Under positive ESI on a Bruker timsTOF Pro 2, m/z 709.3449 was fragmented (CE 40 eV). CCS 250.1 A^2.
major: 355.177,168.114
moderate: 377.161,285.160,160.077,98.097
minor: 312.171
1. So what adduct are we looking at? [2M+H]+
2. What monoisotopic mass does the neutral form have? 354.1692
3. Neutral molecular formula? C19H22N4O3
4. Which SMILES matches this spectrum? COc1ccc2[nH]cc(CC(=O)N3CCCCCC3c3ncon3)c2c1
